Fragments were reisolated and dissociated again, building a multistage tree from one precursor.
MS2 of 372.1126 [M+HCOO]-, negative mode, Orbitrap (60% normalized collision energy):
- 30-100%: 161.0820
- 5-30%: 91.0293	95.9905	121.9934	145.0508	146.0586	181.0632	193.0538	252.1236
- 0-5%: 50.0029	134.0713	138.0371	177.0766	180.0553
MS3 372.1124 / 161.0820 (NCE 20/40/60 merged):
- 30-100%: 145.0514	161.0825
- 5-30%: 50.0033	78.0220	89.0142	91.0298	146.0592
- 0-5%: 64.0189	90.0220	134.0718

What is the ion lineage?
C17H18N5O3S-, minus C9H9NO3S gives C8H9N4-
Formula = C16H17N5OS
Smiles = CC(C)c1nnc2ccc(SCC(=O)Nc3ccccc3)nn12
